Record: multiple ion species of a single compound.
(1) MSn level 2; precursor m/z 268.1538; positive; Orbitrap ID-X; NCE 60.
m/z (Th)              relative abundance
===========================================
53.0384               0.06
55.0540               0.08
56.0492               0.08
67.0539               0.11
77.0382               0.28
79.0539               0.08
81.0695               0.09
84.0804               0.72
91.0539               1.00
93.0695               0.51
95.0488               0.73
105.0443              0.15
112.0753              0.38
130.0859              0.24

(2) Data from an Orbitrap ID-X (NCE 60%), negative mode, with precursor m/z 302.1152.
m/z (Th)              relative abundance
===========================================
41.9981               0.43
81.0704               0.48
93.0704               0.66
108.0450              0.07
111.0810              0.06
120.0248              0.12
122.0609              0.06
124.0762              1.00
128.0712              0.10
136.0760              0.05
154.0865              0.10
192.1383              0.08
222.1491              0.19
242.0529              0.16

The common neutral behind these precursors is 267.1465 from 268.1538 as [M+H]+; 267.1458 from 302.1152 as [M+Cl]-.
formula: C14H21NO4
fragments: from the [M+Cl]- precursor, 222.1491 C13H20NO2-, 124.0762 C7H10NO-, 93.0704 C7H9-, 81.0704 C6H9-, 41.9981 CNO-
smiles: C1(C(=O)O)CCCN(C(=O)C2CC23CCOCC3)C1
